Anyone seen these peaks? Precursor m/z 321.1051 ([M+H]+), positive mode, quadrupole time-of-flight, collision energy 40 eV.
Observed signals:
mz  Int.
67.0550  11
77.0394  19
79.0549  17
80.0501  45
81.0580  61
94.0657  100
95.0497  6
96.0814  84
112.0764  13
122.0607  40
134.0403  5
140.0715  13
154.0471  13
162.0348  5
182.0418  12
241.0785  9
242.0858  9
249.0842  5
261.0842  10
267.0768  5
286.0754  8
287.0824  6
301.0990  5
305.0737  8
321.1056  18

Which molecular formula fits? C16H14F2N2O3. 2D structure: c1(F)ccc(O)c(F)c1C=Cc1ncc(C(=O)O)c(C(C)C)n1.
